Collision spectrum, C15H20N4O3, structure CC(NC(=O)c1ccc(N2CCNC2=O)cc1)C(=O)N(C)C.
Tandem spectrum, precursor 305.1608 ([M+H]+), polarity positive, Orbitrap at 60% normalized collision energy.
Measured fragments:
46.065 / 13
91.054 / 3
105.057 / 10
118.065 / 3
137.047 / 3
161.071 / 8
189.066 / 100
